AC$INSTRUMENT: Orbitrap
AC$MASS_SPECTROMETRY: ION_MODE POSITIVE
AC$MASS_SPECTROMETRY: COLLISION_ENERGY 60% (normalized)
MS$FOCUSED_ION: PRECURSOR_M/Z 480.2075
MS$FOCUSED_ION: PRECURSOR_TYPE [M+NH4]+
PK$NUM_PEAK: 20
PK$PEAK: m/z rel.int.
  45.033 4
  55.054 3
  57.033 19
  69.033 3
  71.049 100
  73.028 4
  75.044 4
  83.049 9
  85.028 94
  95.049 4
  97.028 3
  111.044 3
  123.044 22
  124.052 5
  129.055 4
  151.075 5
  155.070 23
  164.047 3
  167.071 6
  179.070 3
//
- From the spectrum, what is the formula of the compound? C20H30O12
- SMILES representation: COc1ccc(OC2OC(COC3OC(C)C(O)C(O)C3O)C(O)C(O)C2O)cc1OC
